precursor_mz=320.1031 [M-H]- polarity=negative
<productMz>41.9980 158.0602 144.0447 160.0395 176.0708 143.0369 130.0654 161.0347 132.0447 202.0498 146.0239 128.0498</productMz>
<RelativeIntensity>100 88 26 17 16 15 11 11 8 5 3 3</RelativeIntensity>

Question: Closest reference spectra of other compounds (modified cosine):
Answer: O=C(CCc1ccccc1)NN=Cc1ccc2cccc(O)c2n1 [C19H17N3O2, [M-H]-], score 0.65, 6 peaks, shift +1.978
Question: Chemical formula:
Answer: C18H15N3O3
Question: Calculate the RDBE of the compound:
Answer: 13
Question: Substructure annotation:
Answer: amide, benzene ring, pyridine
Question: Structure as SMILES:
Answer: Cn1c(=O)cc(C(=O)Nc2ccc(C(N)=O)cc2)c2ccccc21
Question: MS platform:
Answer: Orbitrap ID-X
Question: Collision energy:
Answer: 60% (normalized)
